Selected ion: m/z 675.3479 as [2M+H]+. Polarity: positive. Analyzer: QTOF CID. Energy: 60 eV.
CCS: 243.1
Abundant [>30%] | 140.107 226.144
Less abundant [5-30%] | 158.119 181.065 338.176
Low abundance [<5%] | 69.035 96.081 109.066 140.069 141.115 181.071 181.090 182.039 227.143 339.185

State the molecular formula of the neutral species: C18H24FNO4. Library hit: 3-{1-[4-(2-fluorophenoxy)butanoyl]piperidin-3-yl}propanoic acid. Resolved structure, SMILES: O=C(O)CCC1CCCN(C(=O)CCCOc2ccccc2F)C1.
